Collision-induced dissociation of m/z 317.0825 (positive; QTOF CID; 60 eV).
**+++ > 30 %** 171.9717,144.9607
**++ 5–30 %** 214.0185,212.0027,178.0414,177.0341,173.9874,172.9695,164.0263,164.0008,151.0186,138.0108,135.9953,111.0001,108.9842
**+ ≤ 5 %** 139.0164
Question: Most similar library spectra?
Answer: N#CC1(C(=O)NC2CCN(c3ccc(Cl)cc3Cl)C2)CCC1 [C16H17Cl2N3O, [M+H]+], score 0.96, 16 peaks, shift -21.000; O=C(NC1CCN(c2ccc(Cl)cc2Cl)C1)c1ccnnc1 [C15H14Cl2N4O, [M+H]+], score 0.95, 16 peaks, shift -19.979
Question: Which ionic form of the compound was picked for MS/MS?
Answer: [M+H]+
Question: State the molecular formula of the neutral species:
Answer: C14H18Cl2N2O2
Question: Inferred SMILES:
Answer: CC(C)(O)C(=O)NC1CCN(c2ccc(Cl)cc2Cl)C1
